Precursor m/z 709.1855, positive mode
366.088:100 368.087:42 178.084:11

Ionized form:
[2M+Na]+
Which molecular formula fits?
C16H19ClFNO4
Assigned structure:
O=C(O)CCN(CC1CCCO1)C(=O)Cc1c(F)cccc1Cl
Instrument:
Bruker timsTOF Pro 2
Energy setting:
40 eV
Collision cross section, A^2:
247.3
